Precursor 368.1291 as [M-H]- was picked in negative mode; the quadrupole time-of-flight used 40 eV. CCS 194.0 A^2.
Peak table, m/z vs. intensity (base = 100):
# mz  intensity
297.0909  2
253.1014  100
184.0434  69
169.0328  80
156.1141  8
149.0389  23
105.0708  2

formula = C16H23N3O5S
smiles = CCNC(=O)N1CCN(S(=O)(=O)c2cc(C(=O)O)cc(C)c2C)CC1
